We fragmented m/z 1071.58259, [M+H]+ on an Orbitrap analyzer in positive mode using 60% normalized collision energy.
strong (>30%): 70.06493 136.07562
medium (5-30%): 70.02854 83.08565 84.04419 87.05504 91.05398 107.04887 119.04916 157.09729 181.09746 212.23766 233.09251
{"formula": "C50H78N12O14", "groups": "amide; lactam; phenol; alcohol; benzene ring; pyrrolidine; long alkyl chain", "name": "Iturin A6", "smiles": "CC(C)CCCCCCCCCCC1CC(=O)NC(CC(N)=O)C(=O)NC(Cc2ccc(O)cc2)C(=O)NC(CC(N)=O)C(=O)NC(CCC(N)=O)C(=O)N2CCCC2C(=O)NC(CC(N)=O)C(=O)NC(CO)C(=O)N1"}
